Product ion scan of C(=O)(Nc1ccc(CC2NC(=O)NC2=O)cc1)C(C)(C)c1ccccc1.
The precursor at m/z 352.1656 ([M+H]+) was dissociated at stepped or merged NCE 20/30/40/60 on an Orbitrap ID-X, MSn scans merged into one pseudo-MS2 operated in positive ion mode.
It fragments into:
M/Z	RA	Annotation
91.054	100	C7H7+
65.039	41
119.085	41	C9H11+
106.065	15	C7H8N+
281.165	11	C18H21N2O+
352.165	5	C20H22N3O3+
252.138	5	C17H18NO+
51.023	5	C4H3+
63.023	4
41.039	3	C3H5+
95.049	3
79.054	3	C6H7+
